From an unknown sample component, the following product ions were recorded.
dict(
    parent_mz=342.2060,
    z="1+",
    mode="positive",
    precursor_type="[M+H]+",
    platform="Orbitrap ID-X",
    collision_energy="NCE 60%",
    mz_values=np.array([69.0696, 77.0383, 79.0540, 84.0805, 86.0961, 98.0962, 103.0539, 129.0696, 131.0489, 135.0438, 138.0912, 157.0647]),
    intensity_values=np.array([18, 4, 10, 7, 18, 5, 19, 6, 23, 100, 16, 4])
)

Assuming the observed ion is [M+H]+, M is 342.2060 - 1.0073 = 341.1987 Da.
16 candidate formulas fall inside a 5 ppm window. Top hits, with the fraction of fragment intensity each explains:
C21H27NO3 -1.1 ppm, 100%
C15H28N5O2P +1.9 ppm, 98%
C14H24FN7O2 +3.4 ppm, 98%
The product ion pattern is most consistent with C21H27NO3 (mass error -1.1 ppm, RDBE 9).
Explaining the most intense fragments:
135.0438 C8H7O2+, loss of C13H21NO
131.0489 C9H7O+, loss of C12H21NO2
103.0539 C8H7+, loss of C13H21NO3
86.0961 C5H12N+, loss of C16H16O3
69.0696 C5H9+, loss of C16H19NO3
Fragment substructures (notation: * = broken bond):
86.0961 *N1CCCCC1
To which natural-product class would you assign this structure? Alkaloids > Lysine alkaloids > Piperidine alkaloids
The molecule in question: Pipernonaline (C21H27NO3), SMILES O=C(C=CCCCCC=Cc1ccc2c(c1)OCO2)N1CCCCC1.
